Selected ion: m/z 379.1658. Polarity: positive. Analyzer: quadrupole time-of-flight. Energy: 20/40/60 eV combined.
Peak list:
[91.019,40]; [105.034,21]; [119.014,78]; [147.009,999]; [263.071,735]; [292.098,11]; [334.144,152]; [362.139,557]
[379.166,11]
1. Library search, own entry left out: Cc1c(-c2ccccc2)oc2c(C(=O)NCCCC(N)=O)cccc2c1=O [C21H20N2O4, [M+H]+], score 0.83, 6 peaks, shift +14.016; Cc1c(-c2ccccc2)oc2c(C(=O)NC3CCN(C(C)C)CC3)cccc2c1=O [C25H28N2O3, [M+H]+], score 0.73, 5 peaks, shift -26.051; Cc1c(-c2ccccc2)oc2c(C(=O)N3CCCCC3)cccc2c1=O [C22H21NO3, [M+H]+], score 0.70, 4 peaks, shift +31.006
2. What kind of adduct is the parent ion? [M+H]+
3. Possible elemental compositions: C17H25F3N2O2S (-1.0 ppm), C22H22N2O4 (+1.5 ppm), C27H22O2 (-9.1 ppm); 103 CHNOPSFCl formulas within 10 ppm
4. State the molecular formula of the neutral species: C22H22N2O4
5. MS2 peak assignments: 362.139 C22H20NO4+; 334.144 C21H20NO3+; 263.071 C17H11O3+
6. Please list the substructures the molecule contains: amide; benzene ring
7. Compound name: 2,2-dimethyl-3-[(3-methyl-4-oxo-2-phenyl-4H-chromen-8-yl)formamido]propanamide
8. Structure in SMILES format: Cc1c(-c2ccccc2)oc2c(C(=O)NCC(C)(C)C(N)=O)cccc2c1=O
